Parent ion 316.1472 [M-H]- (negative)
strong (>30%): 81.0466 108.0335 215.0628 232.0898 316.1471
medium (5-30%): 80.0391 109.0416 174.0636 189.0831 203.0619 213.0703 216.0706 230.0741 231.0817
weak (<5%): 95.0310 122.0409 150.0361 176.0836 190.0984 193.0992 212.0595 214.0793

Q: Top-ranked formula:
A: C17H20FN3O2
Q: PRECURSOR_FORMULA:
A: C17H19FN3O2-
Q: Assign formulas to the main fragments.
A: 232.0898 C12H11FN3O-, 216.0706 C12H9FN2O-, 215.0628 C12H8FN2O-
Q: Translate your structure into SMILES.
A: Cc1nc(C(=O)N(Cc2ccc(F)cc2)C2CCOCC2)c[nH]1
Q: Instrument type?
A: Bruker timsTOF Pro 2
Q: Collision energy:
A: 40 eV
Q: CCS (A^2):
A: 178.1
